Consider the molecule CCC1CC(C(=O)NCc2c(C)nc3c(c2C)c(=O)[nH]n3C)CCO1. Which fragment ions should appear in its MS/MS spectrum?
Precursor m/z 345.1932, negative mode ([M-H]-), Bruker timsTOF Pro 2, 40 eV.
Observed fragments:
```
mz 98.061 intens 22 "C5H8NO-"
mz 126.092 intens 20 "C7H12NO-"
mz 138.091 intens 2 "C8H12NO-"
mz 156.103 intens 100 "C8H14NO2-"
mz 161.060 intens 12
mz 173.060 intens 60
mz 176.083 intens 6 "C9H10N3O-"
mz 188.083 intens 64 "C10H10N3O-"
```
CCS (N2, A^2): 195.3
